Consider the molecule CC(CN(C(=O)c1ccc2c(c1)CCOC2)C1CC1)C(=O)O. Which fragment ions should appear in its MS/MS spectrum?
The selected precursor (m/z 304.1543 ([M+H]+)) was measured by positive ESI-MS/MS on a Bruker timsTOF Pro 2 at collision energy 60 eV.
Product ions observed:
<pre>
77.0390 ... 49 <C6H5+>
79.0545 ... 29 <C6H7+>
91.0544 ... 5 <C7H7+>
102.0467 ... 4 <C8H6+>
103.0546 ... 100 <C8H7+>
105.0700 ... 31 <C8H9+>
133.0651 ... 30 <C9H9O+>
161.0603 ... 25 <C10H9O2+>
161.0693 ... 4
</pre>
Collision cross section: 171.9
